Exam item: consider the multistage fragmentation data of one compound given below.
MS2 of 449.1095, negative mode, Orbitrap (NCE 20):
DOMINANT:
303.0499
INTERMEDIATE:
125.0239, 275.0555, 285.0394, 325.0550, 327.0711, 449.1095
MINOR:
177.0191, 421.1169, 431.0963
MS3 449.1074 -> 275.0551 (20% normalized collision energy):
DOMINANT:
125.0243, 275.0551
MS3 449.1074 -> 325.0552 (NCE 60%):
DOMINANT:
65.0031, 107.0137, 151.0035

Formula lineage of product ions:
C21H21O11- -(C7H10O5)-> C14H11O6-
C21H21O11- -(C7H8O2)-> C14H13O9-
Precursor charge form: [M-H]-. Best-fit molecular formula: C21H22O11. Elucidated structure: CC1OC(Oc2cc(O)c3c(c2)OC(c2ccc(O)c(O)c2)C(O)C3=O)C(O)C(O)C1O. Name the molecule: Taxifolin 7-O-rhamnoside. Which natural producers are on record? Hypericum japonicum.
